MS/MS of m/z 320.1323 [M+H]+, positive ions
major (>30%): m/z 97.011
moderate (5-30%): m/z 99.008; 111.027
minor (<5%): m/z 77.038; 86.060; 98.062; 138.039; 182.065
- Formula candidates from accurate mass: C11H20F3NO6 (+2.4 ppm), C17H21NO3S (+2.5 ppm), C9H20ClF2N5O3 (+8.6 ppm), C8H20F2N5O4P (+9.2 ppm); 41 CHNOPSFCl formulas within 10 ppm
- Empirical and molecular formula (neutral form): C17H21NO3S
- Elemental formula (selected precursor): C17H22NO3S+
- Fragmentation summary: 111.027 C6H7S+; 97.011 C5H5S+; 86.060 C4H8NO+
- Substructures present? amide; morpholine; furan; thiophene
- Structural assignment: C1OCCN(C(=O)CCc2ccsc2)C1c1ccc(CC)o1
- Which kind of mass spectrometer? Bruker timsTOF Pro 2
- Collision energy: 60 eV
- CCS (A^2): 172.7
